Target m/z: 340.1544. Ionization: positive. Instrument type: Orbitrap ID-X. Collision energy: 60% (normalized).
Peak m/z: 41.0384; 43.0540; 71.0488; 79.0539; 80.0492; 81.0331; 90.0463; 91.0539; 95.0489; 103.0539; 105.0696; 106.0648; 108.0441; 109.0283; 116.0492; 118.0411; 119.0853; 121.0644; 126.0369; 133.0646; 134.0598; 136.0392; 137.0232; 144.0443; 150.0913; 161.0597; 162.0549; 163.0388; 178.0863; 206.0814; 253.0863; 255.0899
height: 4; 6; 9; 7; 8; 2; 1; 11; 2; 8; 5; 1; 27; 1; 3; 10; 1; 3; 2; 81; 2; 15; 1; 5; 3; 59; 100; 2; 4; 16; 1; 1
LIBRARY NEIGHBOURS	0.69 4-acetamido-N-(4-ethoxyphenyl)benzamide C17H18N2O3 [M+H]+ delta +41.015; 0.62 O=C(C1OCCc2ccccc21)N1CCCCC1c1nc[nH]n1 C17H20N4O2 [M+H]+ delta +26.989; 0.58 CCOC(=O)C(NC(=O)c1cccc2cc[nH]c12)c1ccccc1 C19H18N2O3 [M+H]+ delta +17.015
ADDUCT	[M+H]+
CANDIDATE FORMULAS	C20H21NO4 (+0.2 ppm), C14H27Cl2N3O2 (-2.7 ppm), C21H17N5 (-3.8 ppm), C15H21F4NO3 (+4.0 ppm), C13H23F6NS (+4.7 ppm); 23 CHNOPSFCl formulas within 5 ppm
FORMULA	C20H21NO4
PRECURSOR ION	C20H22NO4+
GROUPS	amide; ketone; methoxy; benzene ring
SMILES	CCCC(=O)Nc1ccc2c(c1)C(=O)CC(c1ccc(OC)cc1)O2
